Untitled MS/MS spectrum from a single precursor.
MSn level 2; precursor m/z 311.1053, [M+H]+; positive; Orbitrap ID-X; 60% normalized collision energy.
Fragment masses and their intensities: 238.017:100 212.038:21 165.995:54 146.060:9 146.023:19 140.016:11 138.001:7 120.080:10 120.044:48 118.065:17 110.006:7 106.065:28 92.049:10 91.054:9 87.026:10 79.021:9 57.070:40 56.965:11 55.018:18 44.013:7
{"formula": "C14H18N2O4S", "smiles": "CC(C)CNC(=O)c1cccc(N2C(=O)CCS2(=O)=O)c1"}
